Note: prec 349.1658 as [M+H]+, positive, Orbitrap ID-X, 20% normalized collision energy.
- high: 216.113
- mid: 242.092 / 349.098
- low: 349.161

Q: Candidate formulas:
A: C20H20N4O2 (-0.3 ppm), C17H21FN4O3 (-3.6 ppm), C13H17FN10O (+4.1 ppm), C17H26F2O3S (+4.2 ppm), C9H23ClF2N8O2 (-4.4 ppm); 31 CHNOPSFCl formulas within 5 ppm
Q: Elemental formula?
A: C20H20N4O2
Q: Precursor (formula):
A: C20H21N4O2+
Q: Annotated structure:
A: Cc1cccc(NC(=O)Nc2nccn(-c3cc(C)cc(C)c3)c2=O)c1
